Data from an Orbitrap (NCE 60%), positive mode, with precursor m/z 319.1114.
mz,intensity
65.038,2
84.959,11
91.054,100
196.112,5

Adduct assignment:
[M+H]+
What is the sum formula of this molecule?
C16H18N2O3S
Which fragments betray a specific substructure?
91.054 = benzyl/tropylium
What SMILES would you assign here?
CNC(=O)Cc1ccc(NS(=O)(=O)Cc2ccccc2)cc1
